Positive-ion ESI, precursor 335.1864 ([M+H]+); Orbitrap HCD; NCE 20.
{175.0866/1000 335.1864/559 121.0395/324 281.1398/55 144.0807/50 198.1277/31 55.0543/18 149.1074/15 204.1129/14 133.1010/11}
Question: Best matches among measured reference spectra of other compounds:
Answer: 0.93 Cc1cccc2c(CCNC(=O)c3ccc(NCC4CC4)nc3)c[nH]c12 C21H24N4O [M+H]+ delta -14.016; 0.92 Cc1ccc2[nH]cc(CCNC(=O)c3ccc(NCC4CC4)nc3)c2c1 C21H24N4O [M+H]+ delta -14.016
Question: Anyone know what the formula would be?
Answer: C20H22N4O
Question: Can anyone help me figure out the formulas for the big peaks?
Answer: 281.1398 C16H17N4O+; 175.0866 C10H11N2O+; 144.0807 C10H10N+; 121.0395 C6H5N2O+
Question: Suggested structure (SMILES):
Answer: O=C(NCCc1c[nH]c2ccccc12)c1ccc(NCC2CC2)nc1
Question: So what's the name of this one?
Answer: 6-[(cyclopropylmethyl)amino]-N-[2-(1H-indol-3-yl)ethyl]pyridine-3-carboxamide
